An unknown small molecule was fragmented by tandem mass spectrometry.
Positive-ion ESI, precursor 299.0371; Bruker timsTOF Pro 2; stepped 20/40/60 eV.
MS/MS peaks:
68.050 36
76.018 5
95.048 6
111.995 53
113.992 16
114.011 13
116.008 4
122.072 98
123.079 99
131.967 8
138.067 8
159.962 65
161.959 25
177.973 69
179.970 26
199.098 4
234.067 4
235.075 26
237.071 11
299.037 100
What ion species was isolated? [M+H]+
What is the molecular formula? C11H11ClN4O2S
Compound: 3-chloro-2-[(3-cyclopropyl-1H-1,2,4-triazol-5-yl)methanesulfonyl]pyridine
Resolved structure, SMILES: O=S(=O)(Cc1nc(C2CC2)n[nH]1)c1ncccc1Cl
